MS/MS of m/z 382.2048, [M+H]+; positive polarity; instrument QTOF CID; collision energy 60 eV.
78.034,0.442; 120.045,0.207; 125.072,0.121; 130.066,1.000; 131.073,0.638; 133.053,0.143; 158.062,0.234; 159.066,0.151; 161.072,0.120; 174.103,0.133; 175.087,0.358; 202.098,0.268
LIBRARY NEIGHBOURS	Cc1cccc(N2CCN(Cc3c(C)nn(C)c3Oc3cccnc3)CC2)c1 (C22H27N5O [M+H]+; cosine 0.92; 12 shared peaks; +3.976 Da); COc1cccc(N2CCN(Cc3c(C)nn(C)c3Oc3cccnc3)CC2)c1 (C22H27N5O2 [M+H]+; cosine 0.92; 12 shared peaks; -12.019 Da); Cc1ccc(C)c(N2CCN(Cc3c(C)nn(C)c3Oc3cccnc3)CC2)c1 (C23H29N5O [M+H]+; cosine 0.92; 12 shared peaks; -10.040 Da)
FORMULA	C21H24FN5O
FRAGMENTS	202.098 C11H12N3O+; 175.087 C10H11N2O+; 78.034 C5H4N+
SMILES	Cc1nn(C)c(Oc2cccnc2)c1CN1CCN(c2ccccc2F)CC1
